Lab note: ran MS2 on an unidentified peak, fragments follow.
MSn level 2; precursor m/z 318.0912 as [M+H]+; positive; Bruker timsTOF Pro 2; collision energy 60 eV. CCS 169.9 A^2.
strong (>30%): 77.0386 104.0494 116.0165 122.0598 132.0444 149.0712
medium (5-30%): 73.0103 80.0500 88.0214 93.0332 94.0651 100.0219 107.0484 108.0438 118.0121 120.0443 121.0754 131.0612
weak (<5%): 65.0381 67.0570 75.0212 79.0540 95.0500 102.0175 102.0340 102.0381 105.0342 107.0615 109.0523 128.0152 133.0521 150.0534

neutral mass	317.0834
precursor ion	C15H16N3O3S+
formula	C15H15N3O3S
rdbe	10
smiles	o1nc(COc2ccccc2)nc1CCn1c(C)csc1=O
name	4-methyl-3-{2-[3-(phenoxymethyl)-1,2,4-oxadiazol-5-yl]ethyl}-2,3-dihydro-1,3-thiazol-2-one
